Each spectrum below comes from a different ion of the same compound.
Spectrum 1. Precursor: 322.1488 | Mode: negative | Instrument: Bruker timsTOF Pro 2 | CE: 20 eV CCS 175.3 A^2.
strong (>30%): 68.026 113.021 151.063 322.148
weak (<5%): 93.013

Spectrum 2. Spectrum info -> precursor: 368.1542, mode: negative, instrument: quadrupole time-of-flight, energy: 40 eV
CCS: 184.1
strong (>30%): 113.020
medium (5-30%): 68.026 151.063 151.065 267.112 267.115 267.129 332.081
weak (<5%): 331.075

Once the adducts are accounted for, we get 323.1561 from 322.1488 as [M-H]-; 323.1560 from 368.1542 as [M+HCOO]-.
Neutral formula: C15H19F2N5O. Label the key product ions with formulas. from the [M+HCOO]- precursor, 151.063 C6H7N4O-; 113.020 C6H3F2-; 68.026 C2H2N3-. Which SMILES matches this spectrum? C(CNC(=O)N(C)C(C)c1ccc(F)c(F)c1)Cn1cncn1.
